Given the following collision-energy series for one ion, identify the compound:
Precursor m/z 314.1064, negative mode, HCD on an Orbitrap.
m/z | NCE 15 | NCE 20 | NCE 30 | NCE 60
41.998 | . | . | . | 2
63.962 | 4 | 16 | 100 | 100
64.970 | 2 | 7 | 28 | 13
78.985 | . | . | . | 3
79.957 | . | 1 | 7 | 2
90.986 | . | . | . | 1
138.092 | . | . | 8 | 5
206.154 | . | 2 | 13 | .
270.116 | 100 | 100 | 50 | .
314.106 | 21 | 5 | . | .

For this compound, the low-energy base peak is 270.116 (C13H20NO3S-) and the high-energy base peak is 63.962 (O2S-).
Ion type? [M-H]-. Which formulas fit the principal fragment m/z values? 270.116 C13H20NO3S-, 206.154 C13H20NO-, 64.970 HO2S-, 63.962 O2S-. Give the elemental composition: C14H21NO5S. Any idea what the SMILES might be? O=S1(=O)CCC(CNC(=O)C2(C(=O)O)CC3(CCC3)C2)C1.
